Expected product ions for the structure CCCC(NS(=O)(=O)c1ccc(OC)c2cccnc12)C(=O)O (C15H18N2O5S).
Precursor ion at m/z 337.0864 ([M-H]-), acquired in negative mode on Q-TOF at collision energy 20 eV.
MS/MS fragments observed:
# +++ [30-100%]
337.087 [C15H17N2O5S-] 222.023 [C10H8NO3S-]
# ++ [5-30%]
293.096 [C14H17N2O3S-] 237.035 [C10H9N2O3S-] 174.056 158.062 [C10H8NO-]
# + [0-5%]
159.033
CCS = 180.8
